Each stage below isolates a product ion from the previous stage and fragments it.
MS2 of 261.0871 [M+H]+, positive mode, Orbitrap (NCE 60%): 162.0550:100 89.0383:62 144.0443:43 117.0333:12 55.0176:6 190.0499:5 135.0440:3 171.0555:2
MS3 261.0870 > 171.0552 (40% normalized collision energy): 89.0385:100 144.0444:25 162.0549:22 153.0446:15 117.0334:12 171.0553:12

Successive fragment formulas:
C13H13N2O4+ -(C3H6O3)-> C10H7N2O+
Chemical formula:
C13H12N2O4
Exam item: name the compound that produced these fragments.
3-[(1-oxo-1,2-dihydroisoquinolin-3-yl)formamido]propanoic acid
Any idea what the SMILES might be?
O=C(O)CCNC(=O)c1cc2ccccc2c(=O)[nH]1
